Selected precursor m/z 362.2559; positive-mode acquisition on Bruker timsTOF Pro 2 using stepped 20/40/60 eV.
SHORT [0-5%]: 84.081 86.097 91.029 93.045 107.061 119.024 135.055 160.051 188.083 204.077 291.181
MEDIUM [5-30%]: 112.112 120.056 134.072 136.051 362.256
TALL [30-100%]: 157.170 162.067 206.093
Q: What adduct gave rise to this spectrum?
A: [M+H]+
Q: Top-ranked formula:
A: C19H31N5O2
Q: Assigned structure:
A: CCN(CCCN1CCCC1)C(=O)Nc1cccnc1N1CCOCC1
